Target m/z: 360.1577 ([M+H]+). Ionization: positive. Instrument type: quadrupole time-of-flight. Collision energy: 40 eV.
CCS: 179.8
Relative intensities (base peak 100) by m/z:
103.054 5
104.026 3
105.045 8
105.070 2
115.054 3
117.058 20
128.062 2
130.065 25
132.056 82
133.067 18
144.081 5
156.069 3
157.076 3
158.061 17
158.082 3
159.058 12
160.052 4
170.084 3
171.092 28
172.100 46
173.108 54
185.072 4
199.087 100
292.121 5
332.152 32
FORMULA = C19H17N7O
SMILES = Cc1cc(C)n(-c2ccc(C(=O)Nc3ccc(-n4cnnn4)cc3)cc2)n1
NAME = 4-(3,5-dimethyl-1H-pyrazol-1-yl)-N-[4-(1H-1,2,3,4-tetrazol-1-yl)phenyl]benzamide
